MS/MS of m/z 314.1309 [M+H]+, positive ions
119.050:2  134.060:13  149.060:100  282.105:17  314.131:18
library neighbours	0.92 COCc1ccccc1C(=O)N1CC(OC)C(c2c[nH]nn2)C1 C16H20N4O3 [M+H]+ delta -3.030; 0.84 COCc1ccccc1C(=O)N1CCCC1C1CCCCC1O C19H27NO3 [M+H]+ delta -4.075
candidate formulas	C11H22Cl2FN5 (0.0 ppm), C17H16FN3O2 (+3.1 ppm), C10H24N3O4PS (+3.5 ppm); 37 CHNOPSFCl formulas within 10 ppm
formula	C17H16FN3O2
fragments	282.105 C16H13FN3O+; 149.060 C9H9O2+; 134.060 C8H8NO+
groups	amide, methoxy, benzene ring, imidazole, aryl fluoride
smiles	COCc1ccccc1C(=O)NCc1nc2cc(F)ccc2[nH]1
instrument	Bruker timsTOF Pro 2
collision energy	20 eV
ccs	171.6
